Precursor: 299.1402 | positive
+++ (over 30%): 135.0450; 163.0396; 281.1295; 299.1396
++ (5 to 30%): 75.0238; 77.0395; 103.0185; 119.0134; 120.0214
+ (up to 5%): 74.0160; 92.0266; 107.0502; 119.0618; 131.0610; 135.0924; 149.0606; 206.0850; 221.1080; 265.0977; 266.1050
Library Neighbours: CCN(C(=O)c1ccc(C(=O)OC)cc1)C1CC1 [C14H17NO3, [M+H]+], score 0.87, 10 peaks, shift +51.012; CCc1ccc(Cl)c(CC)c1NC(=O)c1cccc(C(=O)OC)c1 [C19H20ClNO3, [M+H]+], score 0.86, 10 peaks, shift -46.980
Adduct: [M+H]+
Formula: C17H18N2O3
Precursor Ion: C17H19N2O3+
Neutral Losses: H2O (water) to 281.1295
Groups: ester; amide; methoxy; aniline nitrogen; benzene ring
Smiles: COC(=O)c1cccc(C(=O)Nc2ccccc2N(C)C)c1
Instrument: Bruker timsTOF Pro 2
Collision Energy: stepped 20/40/60 eV
